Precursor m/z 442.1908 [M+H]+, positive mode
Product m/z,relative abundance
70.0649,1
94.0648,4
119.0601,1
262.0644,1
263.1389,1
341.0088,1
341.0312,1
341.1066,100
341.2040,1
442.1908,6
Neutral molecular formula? C22H27N5O3S. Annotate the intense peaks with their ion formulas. 341.1066 C17H17N4O2S+, 94.0648 C6H8N+. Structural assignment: COc1ccc(-n2c(Cc3cccn3C)nnc2SCC(=O)NCC2CCCO2)cc1. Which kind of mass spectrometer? Orbitrap ID-X. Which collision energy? NCE 30.
